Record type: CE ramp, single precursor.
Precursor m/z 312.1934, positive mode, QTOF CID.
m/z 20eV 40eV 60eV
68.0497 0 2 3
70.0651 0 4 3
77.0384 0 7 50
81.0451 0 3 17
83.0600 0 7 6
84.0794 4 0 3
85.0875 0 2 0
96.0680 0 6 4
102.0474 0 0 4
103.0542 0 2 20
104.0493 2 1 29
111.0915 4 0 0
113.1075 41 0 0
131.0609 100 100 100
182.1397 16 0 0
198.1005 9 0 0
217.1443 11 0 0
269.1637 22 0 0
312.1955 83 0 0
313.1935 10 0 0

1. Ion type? [M+H]+
2. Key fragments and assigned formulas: 217.1443 C12H17N4+; 182.1397 C8H16N5+; 131.0609 C8H7N2+; 113.1075 C6H13N2+; 81.0451 C4H5N2+; 77.0384 C6H5+
3. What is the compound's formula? C16H21N7
4. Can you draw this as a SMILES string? CN(C)C1CN(Cc2ccc3cn[nH]c3c2)CC1n1ccnn1
